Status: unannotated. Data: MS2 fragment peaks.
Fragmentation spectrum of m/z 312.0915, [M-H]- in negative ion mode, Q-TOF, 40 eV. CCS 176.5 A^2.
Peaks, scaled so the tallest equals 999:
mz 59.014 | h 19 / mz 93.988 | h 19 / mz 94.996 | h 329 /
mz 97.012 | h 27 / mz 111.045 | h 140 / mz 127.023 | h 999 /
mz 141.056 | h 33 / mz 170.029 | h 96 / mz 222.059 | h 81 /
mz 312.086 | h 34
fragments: 127.023 C6H7OS-; 111.045 C6H7O2-; 94.996 C5H3S-
formula: C14H19NO5S
groups: carboxylic acid, amide, methoxy, thiophene
name: 2-{4-[4-(methoxymethyl)thiophene-2-amido]oxan-4-yl}acetic acid
smiles: COCc1csc(C(=O)NC2(CC(=O)O)CCOCC2)c1
